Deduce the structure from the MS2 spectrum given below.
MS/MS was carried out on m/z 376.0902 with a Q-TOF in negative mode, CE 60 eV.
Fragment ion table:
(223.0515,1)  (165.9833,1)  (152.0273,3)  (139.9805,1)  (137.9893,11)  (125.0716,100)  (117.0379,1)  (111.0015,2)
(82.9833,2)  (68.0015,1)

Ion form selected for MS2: [M-H]-. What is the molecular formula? C18H20ClN3O2S. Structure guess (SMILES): CC(C)(C)C(=O)Nc1nc(CC(=O)N2CCc3c(Cl)cccc32)cs1.
